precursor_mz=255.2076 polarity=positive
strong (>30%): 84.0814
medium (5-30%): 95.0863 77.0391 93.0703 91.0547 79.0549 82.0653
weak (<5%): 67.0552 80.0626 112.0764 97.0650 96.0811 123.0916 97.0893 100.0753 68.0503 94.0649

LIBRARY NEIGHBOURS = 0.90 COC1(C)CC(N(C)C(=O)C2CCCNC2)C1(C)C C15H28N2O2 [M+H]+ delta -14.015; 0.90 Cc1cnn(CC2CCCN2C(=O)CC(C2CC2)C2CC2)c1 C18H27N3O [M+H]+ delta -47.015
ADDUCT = [M+H]+
FORMULA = C14H26N2O2
PRECURSOR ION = C14H27N2O2+
SMILES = COC1(C)CC(NC(=O)C2CCCNC2)C1(C)C
INSTRUMENT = Bruker timsTOF Pro 2
COLLISION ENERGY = 60 eV
CCS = 166.8
